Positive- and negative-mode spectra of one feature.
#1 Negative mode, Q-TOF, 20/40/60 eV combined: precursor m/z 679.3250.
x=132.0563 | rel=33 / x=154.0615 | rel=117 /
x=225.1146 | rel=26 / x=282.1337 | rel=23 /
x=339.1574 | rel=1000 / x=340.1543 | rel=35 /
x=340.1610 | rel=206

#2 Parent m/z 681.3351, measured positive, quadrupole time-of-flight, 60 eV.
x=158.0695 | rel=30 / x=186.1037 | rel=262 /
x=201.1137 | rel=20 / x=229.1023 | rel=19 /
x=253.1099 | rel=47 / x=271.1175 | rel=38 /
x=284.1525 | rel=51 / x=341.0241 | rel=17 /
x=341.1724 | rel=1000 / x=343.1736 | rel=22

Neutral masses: 340.1661 from 679.3250 as [2M-H]-; 340.1639 from 681.3351 as [2M+H]+.
Q: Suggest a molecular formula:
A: C17H20N6O2
Q: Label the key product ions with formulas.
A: from the [2M+H]+ precursor, 341.1724 C17H21N6O2+, 186.1037 C11H12N3+, 158.0695 C9H8N3+
Q: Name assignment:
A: 6-[(3R)-3-[(1H-1,3-benzodiazol-2-yl)amino]pyrrolidin-1-yl]-1,3-dimethyl-1,2,3,4-tetrahydropyrimidine-2,4-dione
Q: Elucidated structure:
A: Cn1c(N2CCC(Nc3nc4ccccc4[nH]3)C2)cc(=O)n(C)c1=O
